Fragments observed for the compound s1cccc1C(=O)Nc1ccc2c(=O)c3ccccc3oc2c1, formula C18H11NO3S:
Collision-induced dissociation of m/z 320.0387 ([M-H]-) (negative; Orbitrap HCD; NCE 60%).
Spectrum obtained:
(41.9980 43);
(56.9799 33);
(70.9955 71);
(82.9954 999);
(236.0344 73)
